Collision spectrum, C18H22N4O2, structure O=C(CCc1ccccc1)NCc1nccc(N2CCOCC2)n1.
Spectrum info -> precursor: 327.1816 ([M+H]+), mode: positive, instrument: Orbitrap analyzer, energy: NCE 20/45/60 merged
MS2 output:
# s (30-100%)
195.124 [C9H15N4O+],327.181 [C18H23N4O2+]
# m (5-30%)
86.060 [C4H8NO+],105.070 [C8H9+],166.098 [C8H12N3O+],178.098 [C9H12N3O+],179.106,309.171 [C18H21N4O+]
